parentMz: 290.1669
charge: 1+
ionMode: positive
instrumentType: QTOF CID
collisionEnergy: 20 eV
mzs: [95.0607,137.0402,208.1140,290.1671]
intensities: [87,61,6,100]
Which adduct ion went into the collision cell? [M+H]+. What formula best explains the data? C16H20FN3O. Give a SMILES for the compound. C(CC)N(Cc1cnn(C)c1)C(=O)c1cccc(C)c1F.
